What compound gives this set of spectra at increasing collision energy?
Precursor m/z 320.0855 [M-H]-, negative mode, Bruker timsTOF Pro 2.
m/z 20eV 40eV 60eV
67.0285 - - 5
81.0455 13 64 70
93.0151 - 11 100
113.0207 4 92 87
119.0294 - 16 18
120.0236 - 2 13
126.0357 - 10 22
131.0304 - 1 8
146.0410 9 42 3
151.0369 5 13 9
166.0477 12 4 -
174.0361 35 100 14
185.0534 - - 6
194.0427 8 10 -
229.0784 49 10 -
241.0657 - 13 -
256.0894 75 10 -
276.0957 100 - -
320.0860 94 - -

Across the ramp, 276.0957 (C14H12F2N3O-) is the base peak at the low end and 93.0151 (C6H2F-) at the high end.
1. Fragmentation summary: 276.0957 C14H12F2N3O-, 256.0894 C14H11FN3O-, 194.0427 C10H6F2NO-, 174.0361 C10H5FNO-, 166.0477 C9H6F2N-, 151.0369 C9H5F2-, 146.0410 C9H5FN-, 119.0294 C8H4F-
2. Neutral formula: C15H13F2N3O3
3. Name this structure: rac-5-{[(1R,2S)-2-(2,3-difluorophenyl)cyclopropyl]carbamoyl}-1-methyl-1H-pyrazole-4-carboxylic acid
4. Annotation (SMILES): Cn1ncc(C(=O)O)c1C(=O)NC1CC1c1cccc(F)c1F
